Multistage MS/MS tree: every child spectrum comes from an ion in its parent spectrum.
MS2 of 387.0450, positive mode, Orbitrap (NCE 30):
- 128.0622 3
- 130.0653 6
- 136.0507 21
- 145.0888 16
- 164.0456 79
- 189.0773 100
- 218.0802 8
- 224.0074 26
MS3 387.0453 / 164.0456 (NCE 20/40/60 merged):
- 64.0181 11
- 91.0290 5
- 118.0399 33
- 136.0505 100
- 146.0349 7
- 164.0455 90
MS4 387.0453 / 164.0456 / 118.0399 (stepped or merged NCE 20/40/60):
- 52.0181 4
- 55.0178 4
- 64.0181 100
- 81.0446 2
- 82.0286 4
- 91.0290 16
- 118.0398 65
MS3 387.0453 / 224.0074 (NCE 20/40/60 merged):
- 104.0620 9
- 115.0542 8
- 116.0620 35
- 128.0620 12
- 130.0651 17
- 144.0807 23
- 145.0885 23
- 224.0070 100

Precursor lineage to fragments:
C17H16BrN4O2+, minus C7H5N3O2 gives C10H11BrN+
1. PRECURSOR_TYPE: [M+H]+
2. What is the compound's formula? C17H15BrN4O2
3. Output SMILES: O=C(c1ccc2[nH]cnc2n1)N1CCOC(c2ccc(Br)cc2)C1
